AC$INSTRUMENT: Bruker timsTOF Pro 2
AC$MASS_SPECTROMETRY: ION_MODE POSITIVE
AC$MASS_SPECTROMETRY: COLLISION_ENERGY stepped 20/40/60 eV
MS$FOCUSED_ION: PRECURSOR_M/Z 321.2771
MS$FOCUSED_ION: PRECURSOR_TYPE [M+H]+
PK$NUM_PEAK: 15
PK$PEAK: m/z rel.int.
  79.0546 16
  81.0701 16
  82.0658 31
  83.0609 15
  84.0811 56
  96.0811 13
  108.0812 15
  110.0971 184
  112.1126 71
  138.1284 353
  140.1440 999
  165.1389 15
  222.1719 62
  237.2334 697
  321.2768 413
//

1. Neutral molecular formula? C17H32N6
2. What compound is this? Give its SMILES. CC1CCCCN1CCC1CCN(C(C)c2nnnn2C)CC1
